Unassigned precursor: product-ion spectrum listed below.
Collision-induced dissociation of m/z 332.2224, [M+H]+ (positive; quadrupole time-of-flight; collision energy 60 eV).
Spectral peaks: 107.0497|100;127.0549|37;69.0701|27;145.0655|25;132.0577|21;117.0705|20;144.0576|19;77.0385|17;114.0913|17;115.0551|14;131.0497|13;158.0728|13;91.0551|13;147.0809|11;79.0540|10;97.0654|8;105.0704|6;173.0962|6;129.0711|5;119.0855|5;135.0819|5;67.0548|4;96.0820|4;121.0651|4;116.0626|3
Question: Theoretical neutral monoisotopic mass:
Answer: 331.2147
Question: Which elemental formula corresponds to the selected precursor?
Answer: C20H30NO3+
Question: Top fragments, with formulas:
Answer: 145.0655 C10H9O+; 132.0577 C9H8O+; 127.0549 C10H7+; 107.0497 C7H7O+; 69.0701 C5H9+
Question: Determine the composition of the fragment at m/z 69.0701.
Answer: C5H9+
Question: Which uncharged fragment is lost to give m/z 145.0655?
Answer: C10H21NO2
Question: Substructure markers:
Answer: 77.0385 = phenyl
Question: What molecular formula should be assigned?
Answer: C20H29NO3
Question: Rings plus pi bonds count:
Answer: 7
Question: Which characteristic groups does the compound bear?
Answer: amide; benzene ring
Question: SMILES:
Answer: CCOc1ccc(C2(CNC(=O)C3CCCC3)CCOCC2)cc1
Question: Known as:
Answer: N-{[4-(4-ethoxyphenyl)oxan-4-yl]methyl}cyclopentanecarboxamide
